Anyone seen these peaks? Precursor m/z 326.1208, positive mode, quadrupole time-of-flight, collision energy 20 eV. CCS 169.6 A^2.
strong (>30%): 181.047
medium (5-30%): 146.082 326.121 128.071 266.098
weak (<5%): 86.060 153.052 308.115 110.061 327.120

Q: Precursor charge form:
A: [M+H]+
Q: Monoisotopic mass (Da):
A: 325.1126
Q: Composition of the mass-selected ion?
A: C16H18F2NO4+
Q: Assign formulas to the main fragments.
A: 266.098 C14H14F2NO2+; 181.047 C10H7F2O+; 153.052 C9H7F2+; 146.082 C6H12NO3+; 128.071 C6H10NO2+; 86.060 C4H8NO+
Q: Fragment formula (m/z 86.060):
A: C4H8NO+
Q: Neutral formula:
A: C16H17F2NO4
Q: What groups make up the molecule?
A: carboxylic acid; amide; benzene ring; morpholine; aryl fluoride
Q: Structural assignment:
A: O=C(O)CC1CN(C(=O)C2CC2c2cc(F)ccc2F)CCO1
